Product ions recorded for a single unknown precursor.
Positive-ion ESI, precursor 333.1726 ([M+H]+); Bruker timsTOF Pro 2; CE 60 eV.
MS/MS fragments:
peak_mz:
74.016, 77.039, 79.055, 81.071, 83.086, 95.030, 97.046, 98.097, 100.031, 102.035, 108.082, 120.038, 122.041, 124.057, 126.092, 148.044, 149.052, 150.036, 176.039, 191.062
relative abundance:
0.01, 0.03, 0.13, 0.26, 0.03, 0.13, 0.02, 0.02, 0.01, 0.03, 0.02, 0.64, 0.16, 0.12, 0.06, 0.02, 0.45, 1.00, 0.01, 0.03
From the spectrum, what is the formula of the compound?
C17H21FN4O2
Proposed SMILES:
Cc1nc(C(NC(=O)C2CCCC(N)C2)c2ccccc2F)no1
